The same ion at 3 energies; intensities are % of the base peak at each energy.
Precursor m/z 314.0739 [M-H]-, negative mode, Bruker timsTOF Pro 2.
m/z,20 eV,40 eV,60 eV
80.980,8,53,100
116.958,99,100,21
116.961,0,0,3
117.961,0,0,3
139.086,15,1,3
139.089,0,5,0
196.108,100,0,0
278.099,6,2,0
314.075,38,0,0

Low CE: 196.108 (C9H14N3O2-) most intense. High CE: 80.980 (C4HS-) most intense.
- Note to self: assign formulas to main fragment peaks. 196.108 C9H14N3O2-, 116.958 C4H2ClS-, 80.980 C4HS-
- what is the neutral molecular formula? C13H18ClN3O2S
- Give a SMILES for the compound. CNC(=O)CN1CCC(NC(=O)c2ccc(Cl)s2)CC1
